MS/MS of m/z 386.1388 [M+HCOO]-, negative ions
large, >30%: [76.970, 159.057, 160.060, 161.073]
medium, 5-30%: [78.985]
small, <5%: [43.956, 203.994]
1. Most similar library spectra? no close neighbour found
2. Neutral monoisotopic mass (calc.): 341.1409
3. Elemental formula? C15H23N3O4S
4. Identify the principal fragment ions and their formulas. 161.073 C9H9N2O-, 159.057 C9H7N2O-, 78.985 CH3O2S-, 76.970 CHO2S-
5. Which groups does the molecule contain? aniline nitrogen; sulfonamide; urea; benzene ring
6. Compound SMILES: C1OCCC1(C)NC(=O)NCc1cccc(N(C)S(C)(=O)=O)c1
7. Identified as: 1-{[3-(N-methylmethanesulfonamido)phenyl]methyl}-3-(3-methyloxolan-3-yl)urea
8. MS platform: Bruker timsTOF Pro 2
9. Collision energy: 60 eV
10. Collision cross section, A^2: 199.1
